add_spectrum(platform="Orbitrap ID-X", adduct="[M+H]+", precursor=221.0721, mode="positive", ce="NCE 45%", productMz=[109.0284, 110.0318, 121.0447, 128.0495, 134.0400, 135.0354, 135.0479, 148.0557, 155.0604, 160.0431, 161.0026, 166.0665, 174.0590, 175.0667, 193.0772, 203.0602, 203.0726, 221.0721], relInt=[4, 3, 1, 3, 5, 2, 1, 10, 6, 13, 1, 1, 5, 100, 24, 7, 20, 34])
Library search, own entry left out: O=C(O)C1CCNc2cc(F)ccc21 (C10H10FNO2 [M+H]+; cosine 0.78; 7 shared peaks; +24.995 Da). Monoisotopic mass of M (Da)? 220.0648. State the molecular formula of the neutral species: C11H9FN2O2. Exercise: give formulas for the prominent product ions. 193.0772 C10H10FN2O+, 175.0667 C10H8FN2+, 160.0431 C9H5FN2+. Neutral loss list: CO (carbon monoxide) to 193.0772; CH2O2 (formic acid (or H2O + CO)) to 175.0667. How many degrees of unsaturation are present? 8. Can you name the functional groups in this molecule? carboxylic acid; benzene ring; aryl fluoride. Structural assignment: n1c(C)c(C)nc2c(C(=O)O)cc(F)cc12.
